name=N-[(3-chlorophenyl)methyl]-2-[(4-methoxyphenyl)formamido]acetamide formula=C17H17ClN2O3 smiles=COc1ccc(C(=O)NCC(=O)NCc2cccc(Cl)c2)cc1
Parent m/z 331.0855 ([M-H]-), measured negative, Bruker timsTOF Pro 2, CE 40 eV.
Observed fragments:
- 92.027	50%
- 93.035	21% = C6H5O-
- 104.052	2% = C7H6N-
- 106.043	2%
- 107.051	18% = C7H7O-
- 120.022	100%
- 148.040	81% = C8H6NO2-
- 149.048	66%
- 150.055	26% = C8H8NO2-
- 175.026	29%
- 175.030	10%
- 186.045	2%
- 190.051	4% = C10H8NO3-
- 223.025	2%
- 223.029	7%
